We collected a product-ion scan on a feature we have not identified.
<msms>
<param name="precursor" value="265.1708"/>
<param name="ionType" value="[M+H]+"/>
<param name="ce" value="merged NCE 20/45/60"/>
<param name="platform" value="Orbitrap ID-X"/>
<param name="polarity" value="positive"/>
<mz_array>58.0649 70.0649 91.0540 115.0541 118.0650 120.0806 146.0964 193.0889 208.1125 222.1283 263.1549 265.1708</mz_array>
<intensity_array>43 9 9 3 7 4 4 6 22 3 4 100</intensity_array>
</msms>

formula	C18H20N2
groups	tertiary amine, aniline nitrogen, benzene ring, piperazine
smiles	CN1CCN2c3ccccc3Cc3ccccc3C2C1
name	mianserin
